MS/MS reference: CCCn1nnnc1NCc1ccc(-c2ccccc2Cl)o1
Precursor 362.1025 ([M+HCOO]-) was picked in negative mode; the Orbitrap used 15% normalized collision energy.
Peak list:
42.009	107
44.998	154
316.097	999
